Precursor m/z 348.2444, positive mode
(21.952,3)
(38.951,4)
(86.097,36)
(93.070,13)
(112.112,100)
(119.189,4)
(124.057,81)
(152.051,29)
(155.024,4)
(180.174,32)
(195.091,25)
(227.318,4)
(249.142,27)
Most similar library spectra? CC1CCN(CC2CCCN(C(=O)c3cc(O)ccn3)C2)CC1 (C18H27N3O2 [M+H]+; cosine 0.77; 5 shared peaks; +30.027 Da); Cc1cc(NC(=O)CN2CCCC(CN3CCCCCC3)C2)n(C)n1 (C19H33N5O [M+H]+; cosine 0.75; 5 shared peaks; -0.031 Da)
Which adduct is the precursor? [M+H]+
Molecular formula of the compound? C20H30FN3O
Precursor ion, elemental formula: C20H31FN3O+
For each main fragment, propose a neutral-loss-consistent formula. 180.174 C12H22N+; 152.051 C8H7FNO+; 124.057 C7H7FN+; 112.112 C7H14N+; 86.097 C5H12N+
Tentative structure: CC1CCN(CC2CCCN(C(C(N)=O)c3ccc(F)cc3)C2)CC1
Which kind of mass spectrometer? Bruker timsTOF Pro 2
CE: 40 eV
CCS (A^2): 191.0
